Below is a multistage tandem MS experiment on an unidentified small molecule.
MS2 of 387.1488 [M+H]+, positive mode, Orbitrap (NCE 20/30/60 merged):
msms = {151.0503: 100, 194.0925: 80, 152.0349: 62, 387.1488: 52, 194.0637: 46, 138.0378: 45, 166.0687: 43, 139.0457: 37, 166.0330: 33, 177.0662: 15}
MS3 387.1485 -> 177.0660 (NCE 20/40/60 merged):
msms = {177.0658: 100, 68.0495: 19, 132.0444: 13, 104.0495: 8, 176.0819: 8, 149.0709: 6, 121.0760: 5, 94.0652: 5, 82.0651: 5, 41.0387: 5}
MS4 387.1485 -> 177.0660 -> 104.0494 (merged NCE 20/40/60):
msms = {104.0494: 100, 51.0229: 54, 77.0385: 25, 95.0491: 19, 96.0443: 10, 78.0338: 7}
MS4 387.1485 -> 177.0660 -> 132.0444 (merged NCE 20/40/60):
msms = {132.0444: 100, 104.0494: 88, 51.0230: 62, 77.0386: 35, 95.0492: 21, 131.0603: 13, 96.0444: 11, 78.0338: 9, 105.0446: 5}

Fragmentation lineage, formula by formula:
C19H23N4O3S+ -(C10H14N2OS)-> C9H9N2O2+ -(C2H3NO2)-> C7H6N+
C19H23N4O3S+ -(C10H14N2OS)-> C9H9N2O2+ -(CH3NO)-> C8H6NO+
Deduce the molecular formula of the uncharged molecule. C19H22N4O3S. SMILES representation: Cc1nc(C2CCC2)sc1CC(=O)N1CC2CC1C2c1ocnc1C(N)=O.
